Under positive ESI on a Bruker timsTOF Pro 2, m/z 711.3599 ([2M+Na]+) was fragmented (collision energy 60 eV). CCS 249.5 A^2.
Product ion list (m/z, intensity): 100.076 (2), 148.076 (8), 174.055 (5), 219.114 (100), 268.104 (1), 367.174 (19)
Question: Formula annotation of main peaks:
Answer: 367.174 C18H24N4NaO3+, 219.114 C12H15N2O2+, 148.076 C9H10NO+
Question: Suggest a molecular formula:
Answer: C18H24N4O3
Question: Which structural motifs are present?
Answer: amide; aniline nitrogen; benzene ring
Question: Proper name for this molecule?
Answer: 4-[(5-tert-butyl-1,2,4-oxadiazol-3-yl)methyl]-N,N-dimethyl-3,4-dihydro-2H-1,4-benzoxazine-2-carboxamide
Question: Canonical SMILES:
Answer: CN(C)C(=O)C1CN(Cc2noc(C(C)(C)C)n2)c2ccccc2O1
